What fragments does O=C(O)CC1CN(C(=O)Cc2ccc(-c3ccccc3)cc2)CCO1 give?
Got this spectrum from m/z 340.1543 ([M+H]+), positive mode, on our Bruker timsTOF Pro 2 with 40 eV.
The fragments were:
over 30%	167.086
5 to 30%	86.060	128.071
up to 5%	146.082	85.029	110.060	100.076	165.071
Ion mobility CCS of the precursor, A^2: 186.8
